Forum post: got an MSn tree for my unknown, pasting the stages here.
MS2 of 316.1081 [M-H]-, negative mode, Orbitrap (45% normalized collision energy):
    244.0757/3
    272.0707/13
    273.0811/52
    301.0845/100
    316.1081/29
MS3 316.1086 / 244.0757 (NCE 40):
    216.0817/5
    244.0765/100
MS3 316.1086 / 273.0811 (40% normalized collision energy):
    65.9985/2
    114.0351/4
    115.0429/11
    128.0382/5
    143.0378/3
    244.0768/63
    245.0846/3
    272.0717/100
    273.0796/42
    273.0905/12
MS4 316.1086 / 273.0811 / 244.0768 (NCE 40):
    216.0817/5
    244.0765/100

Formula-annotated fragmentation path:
C19H14N3O2-, minus CH3N2 gives C18H11NO2-, minus CHO gives C17H10NO-
Q: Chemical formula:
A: C19H15N3O2
Q: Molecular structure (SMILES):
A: COc1cccc(-c2cc3nc(-c4ccccc4)cc(=O)n3[nH]2)c1
